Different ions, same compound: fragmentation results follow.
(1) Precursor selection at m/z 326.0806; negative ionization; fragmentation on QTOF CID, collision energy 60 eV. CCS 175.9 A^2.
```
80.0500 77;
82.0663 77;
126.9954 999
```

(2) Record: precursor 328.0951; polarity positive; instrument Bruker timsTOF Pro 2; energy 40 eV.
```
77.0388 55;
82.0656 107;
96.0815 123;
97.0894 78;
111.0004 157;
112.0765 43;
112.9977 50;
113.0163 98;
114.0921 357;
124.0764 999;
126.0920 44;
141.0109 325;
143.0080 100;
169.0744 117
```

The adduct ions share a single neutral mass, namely 327.0879 from 326.0806 as [M-H]-; 327.0878 from 328.0951 as [M+H]+.
State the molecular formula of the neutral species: C15H18ClNO5
MS2 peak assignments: from the [M-H]- precursor, 126.9954 C6H4ClO-, 82.0663 C5H8N-, 80.0500 C5H6N-
Can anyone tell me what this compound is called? 1-[2-(3-chlorophenoxy)acetyl]-2-(methoxymethyl)pyrrolidine-2-carboxylic acid
Which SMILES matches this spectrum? COCC1(C(=O)O)CCCN1C(=O)COc1cccc(Cl)c1
